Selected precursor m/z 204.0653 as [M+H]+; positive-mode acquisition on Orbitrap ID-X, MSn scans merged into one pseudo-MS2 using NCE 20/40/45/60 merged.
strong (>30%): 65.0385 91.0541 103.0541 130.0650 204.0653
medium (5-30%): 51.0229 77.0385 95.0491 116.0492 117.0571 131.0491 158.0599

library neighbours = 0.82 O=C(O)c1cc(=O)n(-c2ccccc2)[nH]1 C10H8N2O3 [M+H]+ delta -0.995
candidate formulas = C9H11F2NS (0.0 ppm), C11H9NO3 (-1.1 ppm), C6H10ClN5O (+3.1 ppm), C5H10N5O2P (+4.0 ppm)
formula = C11H9NO3
fragments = 130.0650 C9H8N+, 91.0541 C7H7+, 77.0385 C6H5+
rdbe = 8
smiles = O=C(O)c1ncc(Cc2ccccc2)o1
